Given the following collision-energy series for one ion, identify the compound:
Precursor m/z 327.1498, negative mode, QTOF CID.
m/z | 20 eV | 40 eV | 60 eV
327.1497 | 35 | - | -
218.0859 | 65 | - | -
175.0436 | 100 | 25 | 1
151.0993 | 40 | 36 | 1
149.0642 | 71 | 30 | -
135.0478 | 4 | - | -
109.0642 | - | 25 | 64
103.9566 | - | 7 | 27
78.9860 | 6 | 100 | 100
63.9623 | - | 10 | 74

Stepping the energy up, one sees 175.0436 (C7H11O3S-) lose its lead to 78.9860 (CH3O2S-).
adduct: [M-H]-
fragments: 218.0859 C9H16NO3S-; 175.0436 C7H11O3S-; 151.0993 C7H11N4-; 149.0642 C6H13O2S-; 103.9566 C2O3S-; 78.9860 CH3O2S-; 63.9623 O2S-
formula: C14H24N4O3S
smiles: CCc1nnc2n1CCN(C(=O)CS(=O)(=O)CCC(C)C)C2
name: 1-{3-ethyl-5H,6H,7H,8H-[1,2,4]triazolo[4,3-a]pyrazin-7-yl}-2-(3-methylbutanesulfonyl)ethan-1-one
